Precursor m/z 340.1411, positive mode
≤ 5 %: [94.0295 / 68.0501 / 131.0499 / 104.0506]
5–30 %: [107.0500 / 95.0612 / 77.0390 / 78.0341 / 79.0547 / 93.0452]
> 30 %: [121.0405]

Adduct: [M+H]+
Formula: C17H17N5O3
Precursor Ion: C17H18N5O3+
Fragments: 121.0405 C6H5N2O+; 107.0500 C7H7O+; 95.0612 C5H7N2+
Groups: methoxy, urea, benzene ring, pyridine
Smiles: COc1ccccc1C(NC(=O)Nc1cccnc1)c1noc(C)n1
Name: 3-[(2-methoxyphenyl)(5-methyl-1,2,4-oxadiazol-3-yl)methyl]-1-(pyridin-3-yl)urea
Instrument: Bruker timsTOF Pro 2
Collision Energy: 60 eV
Ccs: 184.3
